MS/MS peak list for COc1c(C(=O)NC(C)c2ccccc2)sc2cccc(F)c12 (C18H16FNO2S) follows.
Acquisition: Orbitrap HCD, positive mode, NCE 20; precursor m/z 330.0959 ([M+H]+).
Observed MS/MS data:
major: 226.0343 [C10H9FNO2S+],209.0077 [C10H6FO2S+],105.0700 [C8H9+]
moderate: 330.0969 [C18H17FNO2S+]
